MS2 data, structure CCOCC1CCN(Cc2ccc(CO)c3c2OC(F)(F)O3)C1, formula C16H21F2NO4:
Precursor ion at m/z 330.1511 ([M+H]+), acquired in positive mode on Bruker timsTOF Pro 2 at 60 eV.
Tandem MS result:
[
181.031 0.03
152.028 0.39
135.046 0.04
117.035 0.02
108.037 0.10
107.050 0.48 C7H7O+
89.039 0.05
82.066 0.03 C5H8N+
81.034 0.03 C5H5O+
79.055 0.33
77.039 1.00
]
Collision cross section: 176.1
